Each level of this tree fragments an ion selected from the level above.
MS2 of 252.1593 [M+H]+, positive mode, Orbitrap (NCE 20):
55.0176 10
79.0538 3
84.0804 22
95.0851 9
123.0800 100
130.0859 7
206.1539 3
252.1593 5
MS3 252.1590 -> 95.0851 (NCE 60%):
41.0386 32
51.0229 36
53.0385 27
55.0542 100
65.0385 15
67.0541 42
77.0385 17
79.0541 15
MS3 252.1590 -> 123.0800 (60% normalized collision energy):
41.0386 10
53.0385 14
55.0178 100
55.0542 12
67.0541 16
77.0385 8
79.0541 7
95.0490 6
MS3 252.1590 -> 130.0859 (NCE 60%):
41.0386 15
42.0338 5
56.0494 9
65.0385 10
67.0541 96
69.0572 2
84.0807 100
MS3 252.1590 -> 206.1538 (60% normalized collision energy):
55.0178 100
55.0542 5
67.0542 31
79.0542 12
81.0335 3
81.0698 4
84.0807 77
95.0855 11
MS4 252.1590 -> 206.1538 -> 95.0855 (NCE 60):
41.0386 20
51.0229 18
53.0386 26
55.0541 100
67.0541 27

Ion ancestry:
C14H22NO3+ -(C7H11NO3)-> C7H11+
C14H22NO3+ -(C6H11NO2)-> C8H11O+
C14H22NO3+ -(C8H10O)-> C6H12NO2+
C14H22NO3+ -(CH2O2)-> C13H20NO+ -(C6H9NO)-> C7H11+
Q: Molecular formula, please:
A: C14H21NO3
Q: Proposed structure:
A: C1CCCC1(NC(=O)C1CC12CCCC2)C(=O)O
